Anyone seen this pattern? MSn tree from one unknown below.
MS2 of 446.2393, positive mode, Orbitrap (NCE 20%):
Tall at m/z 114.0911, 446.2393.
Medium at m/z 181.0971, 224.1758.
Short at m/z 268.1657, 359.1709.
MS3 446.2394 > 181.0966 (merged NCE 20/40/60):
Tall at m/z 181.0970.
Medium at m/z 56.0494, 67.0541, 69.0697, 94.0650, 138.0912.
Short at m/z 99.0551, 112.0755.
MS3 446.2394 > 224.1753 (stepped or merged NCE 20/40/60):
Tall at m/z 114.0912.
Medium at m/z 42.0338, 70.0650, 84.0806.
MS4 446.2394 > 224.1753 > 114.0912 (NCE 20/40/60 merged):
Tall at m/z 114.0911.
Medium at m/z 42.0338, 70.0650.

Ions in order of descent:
C22H32N5O5+ -(C13H19N3O3)-> C9H13N2O2+
C22H32N5O5+ -(C10H10N2O4)-> C12H22N3O+ -(C6H10N2)-> C6H12NO+
{"adduct": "[M+H]+", "formula": "C22H31N5O5", "smiles": "c1(OC)cc(-c2noc(N3CCC(C(=O)NCCN4CCOCC4)CC3)n2)ccc1OC", "name": "1-[3-(3,4-DIMETHOXYPHENYL)-1,2,4-OXADIAZOL-5-YL]-N-[2-(MORPHOLIN-4-YL)ETHYL]PIPERIDINE-4-CARBOXAMIDE"}
